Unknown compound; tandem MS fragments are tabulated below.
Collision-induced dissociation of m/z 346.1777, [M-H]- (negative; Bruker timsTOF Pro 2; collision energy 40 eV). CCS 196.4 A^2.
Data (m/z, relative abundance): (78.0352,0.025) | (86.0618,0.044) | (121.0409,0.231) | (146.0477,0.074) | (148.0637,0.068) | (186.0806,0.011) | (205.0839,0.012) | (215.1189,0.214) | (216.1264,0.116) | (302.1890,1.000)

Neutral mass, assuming [M-H]-: 346.1777 + 1.0073 = 347.1850 Da.
We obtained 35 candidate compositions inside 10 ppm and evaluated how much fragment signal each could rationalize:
C18H25N3O4 +1.4 ppm, 100%
C16H30NO5P -3.4 ppm, 96%
C17H30ClNO4 -3.9 ppm, 96%
Fragment-based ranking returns C18H25N3O4; error = +1.4 ppm, RDBE = 8.
What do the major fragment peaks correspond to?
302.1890 C17H24N3O2-, loss of carbon dioxide (CO2)
215.1189 C13H15N2O-, loss of C5H9NO3
121.0409 C6H5N2O-, loss of C12H19NO3
86.0618 C4H8NO-, loss of C14H16N2O3
Fragment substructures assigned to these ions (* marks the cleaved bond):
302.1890 *c1ccc(C(=O)NC(C)C2(N3CCOCC3)CCCC2)nc1
215.1189 *c1ccc(C(=O)NC(C)C2(*)CCCC2)nc1
121.0409 *NC(=O)c1ccc(*)cn1
86.0618 *N1CCOCC1
Solution: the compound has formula C18H25N3O4 and SMILES C1COCCN1C1(C(C)NC(=O)c2ccc(C(=O)O)cn2)CCCC1.
Stereochemistry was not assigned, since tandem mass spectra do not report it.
